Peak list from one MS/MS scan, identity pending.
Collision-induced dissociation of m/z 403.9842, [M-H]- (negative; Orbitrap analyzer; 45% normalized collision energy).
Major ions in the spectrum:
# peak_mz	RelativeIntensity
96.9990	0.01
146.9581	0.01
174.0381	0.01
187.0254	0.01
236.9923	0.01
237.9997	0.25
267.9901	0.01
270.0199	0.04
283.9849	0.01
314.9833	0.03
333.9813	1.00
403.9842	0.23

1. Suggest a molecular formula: C13H9F6NO3S2
2. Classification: Sulfanilides
3. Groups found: alcohol, aniline nitrogen, sulfonamide, benzene ring, thiophene, trifluoromethyl
4. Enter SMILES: FC(F)(F)C(O)(c1ccc(NS(=O)(=O)c2cccs2)cc1)C(F)(F)F
